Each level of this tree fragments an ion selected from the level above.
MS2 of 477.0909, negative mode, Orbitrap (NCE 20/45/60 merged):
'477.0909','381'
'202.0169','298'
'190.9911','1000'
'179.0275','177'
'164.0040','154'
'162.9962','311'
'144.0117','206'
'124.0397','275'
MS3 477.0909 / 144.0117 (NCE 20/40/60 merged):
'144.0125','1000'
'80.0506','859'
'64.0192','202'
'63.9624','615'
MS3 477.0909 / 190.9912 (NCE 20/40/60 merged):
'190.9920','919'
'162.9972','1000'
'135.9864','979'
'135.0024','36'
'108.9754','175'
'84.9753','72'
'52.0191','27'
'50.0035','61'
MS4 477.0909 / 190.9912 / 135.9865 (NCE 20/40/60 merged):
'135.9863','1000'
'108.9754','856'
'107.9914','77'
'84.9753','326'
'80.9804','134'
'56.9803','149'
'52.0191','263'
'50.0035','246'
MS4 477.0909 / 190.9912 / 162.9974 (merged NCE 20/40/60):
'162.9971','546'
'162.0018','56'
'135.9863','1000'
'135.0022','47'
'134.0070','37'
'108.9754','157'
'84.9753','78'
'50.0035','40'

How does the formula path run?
C20H21N4O6S2-, minus C15H15N3O4S gives C5H6NO2S-
Adduct: [M-H]-
Formula: C20H22N4O6S2
Smiles: COC(=O)c1cc(S(=O)(=O)N2CCCC2C(=O)Nc2nc3ccc(OC)cc3s2)cn1C
